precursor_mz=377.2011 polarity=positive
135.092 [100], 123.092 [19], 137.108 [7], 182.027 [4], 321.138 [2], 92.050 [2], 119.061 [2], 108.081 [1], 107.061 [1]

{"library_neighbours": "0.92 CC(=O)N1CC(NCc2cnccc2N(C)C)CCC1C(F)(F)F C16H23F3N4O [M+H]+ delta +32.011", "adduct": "[M+H]+", "formula": "C19H28N4O2S", "precursor_ion": "C19H29N4O2S+", "fragments": "182.027 C8H8NO2S+, 137.108 C8H13N2+, 135.092 C8H11N2+, 123.092 C7H11N2+", "smiles": "CN(C)c1ccncc1CNCc1ccccc1S(=O)(=O)NC(C)(C)C", "instrument": "Bruker timsTOF Pro 2", "collision_energy": "40 eV", "ccs": "187.1"}
